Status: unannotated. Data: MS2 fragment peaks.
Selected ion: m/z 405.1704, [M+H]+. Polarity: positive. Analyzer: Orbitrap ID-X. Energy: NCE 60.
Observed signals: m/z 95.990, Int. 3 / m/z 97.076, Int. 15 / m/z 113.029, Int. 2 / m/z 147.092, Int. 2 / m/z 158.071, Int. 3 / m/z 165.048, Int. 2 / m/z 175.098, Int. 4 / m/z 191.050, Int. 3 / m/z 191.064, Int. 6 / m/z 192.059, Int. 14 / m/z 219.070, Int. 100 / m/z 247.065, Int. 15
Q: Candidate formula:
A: C18H24N6O3S
Q: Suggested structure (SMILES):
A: CCOC(=O)N1CCN(C(=O)CSc2ccc(-n3nc(C)cc3C)nn2)CC1
